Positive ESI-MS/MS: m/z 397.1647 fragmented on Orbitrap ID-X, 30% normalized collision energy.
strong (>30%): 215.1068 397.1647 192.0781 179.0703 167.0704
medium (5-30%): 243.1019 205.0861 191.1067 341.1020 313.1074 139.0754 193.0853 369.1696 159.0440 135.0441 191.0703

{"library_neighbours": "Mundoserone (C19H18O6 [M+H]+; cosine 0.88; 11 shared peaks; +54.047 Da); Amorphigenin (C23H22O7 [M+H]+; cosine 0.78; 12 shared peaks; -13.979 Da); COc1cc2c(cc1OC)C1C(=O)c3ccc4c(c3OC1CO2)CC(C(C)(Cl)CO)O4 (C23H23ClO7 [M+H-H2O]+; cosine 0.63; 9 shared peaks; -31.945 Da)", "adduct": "[M+H]+", "formula": "C23H24O6", "precursor_ion": "C23H25O6+", "fragments": "215.1068 C14H15O2+; 192.0781 C11H12O3+; 179.0703 C10H11O3+", "class": "Phenylpropanoids and polyketides > Isoflavonoids", "np_class": "Shikimates and Phenylpropanoids / Isoflavonoids / Rotenoids", "groups": "ketone, methoxy, benzene ring", "name": "Dihydrorotenone", "smiles": "COc1cc2c(cc1OC)C1C(=O)c3ccc4c(c3OC1CO2)CC(C(C)C)O4", "reported_from": "Tephrosia candida"}
